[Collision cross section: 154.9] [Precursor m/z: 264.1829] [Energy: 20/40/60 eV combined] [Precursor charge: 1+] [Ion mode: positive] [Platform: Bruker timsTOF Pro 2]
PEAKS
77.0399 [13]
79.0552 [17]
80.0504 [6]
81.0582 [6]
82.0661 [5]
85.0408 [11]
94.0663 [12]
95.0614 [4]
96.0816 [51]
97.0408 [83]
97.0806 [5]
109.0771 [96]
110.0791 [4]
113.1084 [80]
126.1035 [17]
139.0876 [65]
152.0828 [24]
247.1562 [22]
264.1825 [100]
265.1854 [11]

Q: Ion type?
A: [M+H]+
Q: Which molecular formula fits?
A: C13H21N5O
Q: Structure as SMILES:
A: Cn1nccc1CCNC(=O)N1CC2CCC2(N)C1
